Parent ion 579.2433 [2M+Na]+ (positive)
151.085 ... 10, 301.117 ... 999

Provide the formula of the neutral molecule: C14H18N2O4. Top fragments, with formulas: 301.117 C14H18N2NaO4+. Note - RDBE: 7. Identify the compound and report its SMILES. CNC(=O)C1CCCN1C(=O)c1cc(OC)ccc1O. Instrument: Bruker timsTOF Pro 2. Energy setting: 20 eV. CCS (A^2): 228.1.
